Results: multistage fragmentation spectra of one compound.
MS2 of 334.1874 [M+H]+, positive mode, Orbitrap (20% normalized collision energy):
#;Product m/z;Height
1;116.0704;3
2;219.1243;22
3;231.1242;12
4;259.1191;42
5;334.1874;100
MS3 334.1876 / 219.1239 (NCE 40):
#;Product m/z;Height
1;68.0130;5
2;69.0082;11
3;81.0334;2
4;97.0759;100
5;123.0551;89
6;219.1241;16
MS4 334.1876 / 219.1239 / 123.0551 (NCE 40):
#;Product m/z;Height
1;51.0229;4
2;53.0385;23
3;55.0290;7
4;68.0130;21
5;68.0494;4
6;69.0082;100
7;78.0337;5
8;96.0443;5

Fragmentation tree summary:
C16H24N5O3+, minus C5H9NO2 gives C11H15N4O+, minus C5H8N2 gives C6H7N2O+
1. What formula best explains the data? C16H23N5O3
2. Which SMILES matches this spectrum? c1(-n2nc(C)cc2C)nc(CC)cc(=O)n1CC(=O)NCCOC
3. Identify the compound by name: 2-(2-(3,5-dimethyl-1H-pyrazol-1-yl)-4-ethyl-6-oxopyrimidin-1(6H)-yl)-N-(2-methoxyethyl)acetamide
